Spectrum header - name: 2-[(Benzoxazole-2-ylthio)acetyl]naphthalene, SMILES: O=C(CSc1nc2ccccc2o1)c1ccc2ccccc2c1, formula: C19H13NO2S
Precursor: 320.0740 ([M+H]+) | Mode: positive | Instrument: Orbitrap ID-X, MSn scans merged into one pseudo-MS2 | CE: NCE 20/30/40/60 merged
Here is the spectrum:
320.0738: 23,
164.0165: 3,
155.0490: 100,
145.0648: 58,
141.0700: 60,
127.0541: 32,
126.0463: 11,
120.0444: 2,
117.0698: 5,
115.0542: 22,
95.0491: 13,
91.0541: 5,
77.0385: 19,
75.0228: 7,
74.0150: 3,
51.0229: 11
